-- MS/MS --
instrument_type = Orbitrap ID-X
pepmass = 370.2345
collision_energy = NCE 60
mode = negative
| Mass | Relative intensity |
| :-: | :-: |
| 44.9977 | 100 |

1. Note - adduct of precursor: [M+HCOO]-
2. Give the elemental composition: C17H31N3O3
3. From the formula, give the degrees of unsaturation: 4
4. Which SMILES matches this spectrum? CC1(C)CC(NC(=O)N2CCN(C(=O)C(C)(C)C)CC2)CCO1
